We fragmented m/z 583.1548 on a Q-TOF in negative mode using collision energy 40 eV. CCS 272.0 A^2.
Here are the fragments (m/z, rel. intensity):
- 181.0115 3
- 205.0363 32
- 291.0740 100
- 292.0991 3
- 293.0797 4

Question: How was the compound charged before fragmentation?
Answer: [2M-H]-
Question: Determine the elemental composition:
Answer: C12H12N4O5
Question: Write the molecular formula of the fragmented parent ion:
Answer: C24H23N8O10-
Question: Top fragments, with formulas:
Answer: 291.0740 C12H11N4O5-; 205.0363 C8H5N4O3-
Question: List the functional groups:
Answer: carboxylic acid, amide, nitro, benzene ring, pyrazole
Question: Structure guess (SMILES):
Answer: CC(CC(=O)O)NC(=O)c1n[nH]c2ccc([N+](=O)[O-])cc12
